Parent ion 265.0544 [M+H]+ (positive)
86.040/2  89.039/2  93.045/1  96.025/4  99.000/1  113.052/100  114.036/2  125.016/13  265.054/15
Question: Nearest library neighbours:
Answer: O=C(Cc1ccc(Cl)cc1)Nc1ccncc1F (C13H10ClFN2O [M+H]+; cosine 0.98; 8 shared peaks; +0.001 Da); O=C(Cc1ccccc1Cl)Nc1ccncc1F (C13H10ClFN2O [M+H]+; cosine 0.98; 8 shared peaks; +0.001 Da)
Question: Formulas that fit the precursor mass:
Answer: C13H10ClFN2O (+2.1 ppm), C12H10FN2O2P (+2.8 ppm), C11H14F2OS2 (+6.5 ppm), C10H8N4O5 (-8.9 ppm), C8H13ClN4O2S (+8.9 ppm); 37 CHNOPSFCl formulas within 10 ppm
Question: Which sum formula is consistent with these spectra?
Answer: C13H10ClFN2O
Question: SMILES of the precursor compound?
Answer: c1nccc(NC(=O)Cc2cccc(Cl)c2)c1F
Question: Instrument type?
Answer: Bruker timsTOF Pro 2
Question: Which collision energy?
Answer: stepped 20/40/60 eV
Question: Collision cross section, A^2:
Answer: 160.2
